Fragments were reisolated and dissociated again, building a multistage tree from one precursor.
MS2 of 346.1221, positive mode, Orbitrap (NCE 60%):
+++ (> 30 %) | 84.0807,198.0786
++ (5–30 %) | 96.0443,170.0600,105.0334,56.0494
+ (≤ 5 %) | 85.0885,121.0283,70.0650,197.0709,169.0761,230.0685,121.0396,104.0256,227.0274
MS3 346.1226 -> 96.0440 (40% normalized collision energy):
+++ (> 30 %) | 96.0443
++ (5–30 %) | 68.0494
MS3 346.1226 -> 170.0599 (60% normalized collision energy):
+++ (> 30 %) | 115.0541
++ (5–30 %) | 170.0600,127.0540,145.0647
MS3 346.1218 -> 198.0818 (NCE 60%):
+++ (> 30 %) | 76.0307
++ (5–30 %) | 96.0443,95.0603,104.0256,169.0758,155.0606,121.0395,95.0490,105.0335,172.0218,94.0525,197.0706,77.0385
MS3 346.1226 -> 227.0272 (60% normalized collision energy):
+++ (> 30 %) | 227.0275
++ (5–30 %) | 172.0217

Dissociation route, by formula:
C17H20N3O3S+ -(C8H6NO2)-> C9H14N2OS+
C17H20N3O3S+ -(C5H13NO2)-> C12H7N2OS+
{"adduct": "[M+H]+", "formula": "C17H19N3O3S", "smiles": "O=C(Nc1cccnc1)c1cccc(S(=O)(=O)N2CCCCC2)c1", "name": "3-(piperidin-1-ylsulfonyl)-N-(pyridin-3-yl)benzamide"}
